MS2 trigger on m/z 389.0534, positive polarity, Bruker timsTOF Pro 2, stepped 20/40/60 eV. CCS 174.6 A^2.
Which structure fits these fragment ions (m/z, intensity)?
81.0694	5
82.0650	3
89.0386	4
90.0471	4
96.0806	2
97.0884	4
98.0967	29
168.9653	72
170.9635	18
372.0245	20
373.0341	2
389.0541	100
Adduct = [M+H]+
Neutral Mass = 388.0456
Precursor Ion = C15H22BrN2O3S+
Fragments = 372.0245 C15H19BrNO3S+; 168.9653 C7H6Br+; 98.0967 C6H12N+; 90.0471 C7H6+; 81.0694 C6H9+
Formula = C15H21BrN2O3S
Smiles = C(=O)(CS(=O)(=O)Cc1cccc(Br)c1)N1CCC(N)CC1C
